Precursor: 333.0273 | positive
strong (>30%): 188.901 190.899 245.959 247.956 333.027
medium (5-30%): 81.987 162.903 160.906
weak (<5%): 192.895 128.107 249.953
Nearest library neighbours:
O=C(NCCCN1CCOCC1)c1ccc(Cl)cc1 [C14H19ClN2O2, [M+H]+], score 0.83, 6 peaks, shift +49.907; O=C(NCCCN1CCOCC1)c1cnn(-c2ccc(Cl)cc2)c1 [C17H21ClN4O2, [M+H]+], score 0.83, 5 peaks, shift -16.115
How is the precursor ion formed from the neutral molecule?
[M+H]+
Molecular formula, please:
C12H17BrN2O2S
Annotate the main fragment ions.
245.959 C8H9BrNOS+; 188.901 C5H2BrOS+; 160.906 C4H2BrS+; 81.987 C4H2S+
What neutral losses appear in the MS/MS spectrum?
C4H9NO (morpholine) to 245.959
Double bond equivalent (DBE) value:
5
Can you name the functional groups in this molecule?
amide; tertiary amine; morpholine; thiophene; aryl bromide
Predicted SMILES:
CC(CNC(=O)c1csc(Br)c1)N1CCOCC1
Which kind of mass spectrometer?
Bruker timsTOF Pro 2
Which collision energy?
stepped 20/40/60 eV
Collision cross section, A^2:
167.3
